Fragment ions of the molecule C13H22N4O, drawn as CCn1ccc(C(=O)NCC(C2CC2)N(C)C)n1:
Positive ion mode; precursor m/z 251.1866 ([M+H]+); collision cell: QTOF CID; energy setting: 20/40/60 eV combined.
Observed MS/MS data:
S [> 30 %] at m/z 123.056 [C6H7N2O+]	95.024 [C4H3N2O+]	206.129 [C11H16N3O+].
M [5–30 %] at m/z 251.187 [C13H23N4O+].
W [≤ 5 %] at m/z 188.119 [C11H14N3+]	152.083 [C7H10N3O+].
Collision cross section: 160.7
